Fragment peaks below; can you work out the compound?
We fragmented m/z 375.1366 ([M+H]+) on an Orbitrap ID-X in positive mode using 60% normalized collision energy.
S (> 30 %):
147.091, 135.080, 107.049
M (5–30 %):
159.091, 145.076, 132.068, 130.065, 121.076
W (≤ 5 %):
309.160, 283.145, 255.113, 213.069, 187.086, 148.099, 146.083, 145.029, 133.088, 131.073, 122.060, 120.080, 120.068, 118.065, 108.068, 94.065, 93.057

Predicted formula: C19H22N2O4S. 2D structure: CCOc1ccc(CC(=O)Nc2ccc(N3CCCS3(=O)=O)cc2)cc1.
